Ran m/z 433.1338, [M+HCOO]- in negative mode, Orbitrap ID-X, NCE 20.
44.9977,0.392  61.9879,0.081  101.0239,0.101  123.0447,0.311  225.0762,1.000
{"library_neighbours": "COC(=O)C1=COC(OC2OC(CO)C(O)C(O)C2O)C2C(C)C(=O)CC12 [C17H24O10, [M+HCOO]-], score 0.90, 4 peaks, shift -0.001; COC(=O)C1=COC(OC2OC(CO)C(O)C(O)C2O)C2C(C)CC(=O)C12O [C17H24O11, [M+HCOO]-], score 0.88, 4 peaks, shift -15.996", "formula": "C17H24O10", "class": "Lipids and lipid-like molecules > Prenol lipids > Terpene glycosides", "np_class": "Terpenoids / Monoterpenoids / Iridoids monoterpenoids", "groups": "ester, alcohol, methoxy, glycoside", "smiles": "COC(=O)C1=COC(OC2OC(CO)C(O)C(O)C2O)C2C(CO)=CCC12", "name": "Geniposide", "main_family": "Rubiaceae"}
